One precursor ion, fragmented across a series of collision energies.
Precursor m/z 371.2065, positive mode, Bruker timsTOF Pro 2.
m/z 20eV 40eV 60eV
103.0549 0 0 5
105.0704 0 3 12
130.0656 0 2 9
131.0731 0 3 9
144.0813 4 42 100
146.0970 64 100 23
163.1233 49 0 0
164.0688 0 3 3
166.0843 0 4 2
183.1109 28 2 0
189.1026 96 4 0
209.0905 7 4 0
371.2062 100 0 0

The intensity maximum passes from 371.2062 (C18H26F3N4O+) at low energy to 144.0813 (C10H10N+) at high energy.
{"adduct": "[M+H]+", "fragments": "189.1026 C11H13N2O+, 183.1109 C7H14F3N2+, 163.1233 C10H15N2+, 146.0970 C10H12N+, 144.0813 C10H10N+, 105.0704 C8H9+", "formula": "C18H25F3N4O", "smiles": "CN1Cc2ccccc2C(NC(=O)NCC2CCN(CC(F)(F)F)C2)C1"}
